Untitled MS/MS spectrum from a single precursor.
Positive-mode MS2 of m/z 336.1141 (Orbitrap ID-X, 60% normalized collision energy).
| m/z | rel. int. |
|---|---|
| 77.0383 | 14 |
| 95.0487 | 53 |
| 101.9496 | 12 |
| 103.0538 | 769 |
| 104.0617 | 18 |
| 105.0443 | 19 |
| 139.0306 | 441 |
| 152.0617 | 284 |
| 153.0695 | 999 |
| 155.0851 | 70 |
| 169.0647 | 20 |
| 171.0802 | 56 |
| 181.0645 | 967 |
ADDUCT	[M+H]+
FORMULA	C21H18ClNO
SMILES	O=C(NCCc1cccc(Cl)c1)c1ccc(-c2ccccc2)cc1
NAME	N-[2-(3-chlorophenyl)ethyl]biphenyl-4-carboxamide
